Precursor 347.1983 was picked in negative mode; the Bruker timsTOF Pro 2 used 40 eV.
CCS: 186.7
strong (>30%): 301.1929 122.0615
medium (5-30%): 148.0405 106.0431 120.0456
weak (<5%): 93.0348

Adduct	[M+HCOO]-
Precursor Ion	C19H27N2O4-
Formula	C18H26N2O2
Smiles	N(C(=O)NCc1cccc(O)c1)C1CC2CCC1(C)C2(C)C
